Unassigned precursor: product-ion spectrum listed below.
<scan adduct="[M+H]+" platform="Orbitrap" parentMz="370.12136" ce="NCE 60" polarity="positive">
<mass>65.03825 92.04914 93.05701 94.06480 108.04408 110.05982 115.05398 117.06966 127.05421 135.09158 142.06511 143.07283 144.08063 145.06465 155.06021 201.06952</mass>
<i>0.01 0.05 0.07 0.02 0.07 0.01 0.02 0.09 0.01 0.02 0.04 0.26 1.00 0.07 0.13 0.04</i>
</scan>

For [M+H]+ the neutral molecule weighs 370.12136 - 1.0073 = 369.1141.
Elemental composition C19H19N3O3S (-1.7 ppm, RDBE 12), picked from 55 formulas within 5 ppm.
Interpreting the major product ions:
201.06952 C8H13N2O2S+, loss of C11H7NO
155.06021 C10H7N2+, loss of C9H13NO3S
144.08063 C10H10N+, loss of C9H10N2O3S
143.07283 C10H9N+, loss of C9H11N2O3S
142.06511 C10H8N+, loss of C9H12N2O3S
93.05701 C6H7N+, loss of C13H13N2O3S
92.04914 C6H6N+, loss of C13H14N2O3S
Note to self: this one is CCNS(=O)(=O)c1ccc(NC(=O)Nc2cccc3ccccc23)cc1, C19H19N3O3S.
